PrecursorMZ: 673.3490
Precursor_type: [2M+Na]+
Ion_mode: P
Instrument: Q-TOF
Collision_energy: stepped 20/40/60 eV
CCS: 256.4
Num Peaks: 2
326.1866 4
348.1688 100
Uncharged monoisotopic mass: 325.1790. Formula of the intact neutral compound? C19H23N3O2.
